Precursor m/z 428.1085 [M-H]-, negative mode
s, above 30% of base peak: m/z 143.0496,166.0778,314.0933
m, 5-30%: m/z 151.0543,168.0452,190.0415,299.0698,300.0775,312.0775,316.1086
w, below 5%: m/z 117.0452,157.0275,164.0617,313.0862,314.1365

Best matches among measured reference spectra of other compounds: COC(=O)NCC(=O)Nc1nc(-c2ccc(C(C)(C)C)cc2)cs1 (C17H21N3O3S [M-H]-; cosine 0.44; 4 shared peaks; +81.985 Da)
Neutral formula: C21H20FN3O4S
Compound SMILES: CCOc1ccc2ccccc2c1C(=O)Nc1cc2c(cc1F)N(C)S(=O)(=O)N2C
Instrument: Orbitrap ID-X
CE: 60% (normalized)
